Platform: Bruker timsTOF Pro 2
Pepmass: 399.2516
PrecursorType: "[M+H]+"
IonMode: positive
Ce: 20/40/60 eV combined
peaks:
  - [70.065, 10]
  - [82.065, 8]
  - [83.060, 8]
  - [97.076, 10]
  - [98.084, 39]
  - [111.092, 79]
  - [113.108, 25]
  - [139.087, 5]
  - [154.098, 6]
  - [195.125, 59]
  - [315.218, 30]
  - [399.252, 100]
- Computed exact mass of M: 398.2430
- Parent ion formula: C21H31N6O2+
- Can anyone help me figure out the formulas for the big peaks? 315.218 C18H27N4O+; 195.125 C9H15N4O+; 113.108 C6H13N2+; 111.092 C6H11N2+; 98.084 C5H10N2+
- what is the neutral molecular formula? C21H30N6O2
- Top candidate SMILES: Cc1cccc(N2CCN(C(=O)CN3CCN(Cc4nc(C)no4)CC3)CC2)c1
